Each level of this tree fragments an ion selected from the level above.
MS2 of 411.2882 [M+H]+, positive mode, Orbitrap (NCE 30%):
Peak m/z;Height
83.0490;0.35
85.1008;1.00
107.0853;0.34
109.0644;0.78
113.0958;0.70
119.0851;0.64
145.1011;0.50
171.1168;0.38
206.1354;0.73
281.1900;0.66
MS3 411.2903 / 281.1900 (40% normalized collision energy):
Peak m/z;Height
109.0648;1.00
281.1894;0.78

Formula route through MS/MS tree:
C27H39O3+, minus C7H14O2 gives C20H25O+
FORMULA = C27H38O3
CLASS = Lipids and lipid-like molecules > Steroids and steroid derivatives > Steroid esters
SMILES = C#CC1(OC(=O)CCCCCC)CCC2C3CCC4=CC(=O)CCC4C3CCC21C
NAME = norethisteroneenanthate
